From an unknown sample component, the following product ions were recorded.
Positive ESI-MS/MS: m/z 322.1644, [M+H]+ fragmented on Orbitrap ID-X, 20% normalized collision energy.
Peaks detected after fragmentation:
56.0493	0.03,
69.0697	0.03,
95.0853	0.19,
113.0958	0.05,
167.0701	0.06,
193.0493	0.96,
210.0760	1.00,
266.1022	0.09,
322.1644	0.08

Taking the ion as [M+H]+, the neutral mass is 322.1644 - 1.0073 = 321.1571 Da.
Candidates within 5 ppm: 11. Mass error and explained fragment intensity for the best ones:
C15H25F2NO2S -0.9 ppm, 100%
C12H24ClN5O3 +1.1 ppm, 54%
C17H23NO5 -1.6 ppm, 100%
C8H22F3N7OS +3.9 ppm, 49%
Equal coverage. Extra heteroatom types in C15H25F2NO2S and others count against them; C17H23NO5 stands (-1.6 ppm, RDBE 7).
Fragment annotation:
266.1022 C13H16NO5+, loss of C4H8
210.0760 C10H12NO4+, loss of C7H12O
193.0493 C10H9O4+, loss of C7H15NO
167.0701 C9H11O3+, loss of C8H13NO2
95.0853 C7H11+, loss of C10H13NO5
Which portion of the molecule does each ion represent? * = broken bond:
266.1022 *OCCC(*)NC(=O)c1cc(OC)c2c(c1)OCCO2
210.0760 *NC(=O)c1cc(OC)c2c(c1)OCCO2
193.0493 *C(=O)c1cc(OC)c2c(c1)OCCO2
167.0701 *c1cc(OC)c2c(c1)OCCO2
Final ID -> COc1cc(C(=O)NC2CCOC(C)(C)C2)cc2c1OCCO2 | C17H23NO5
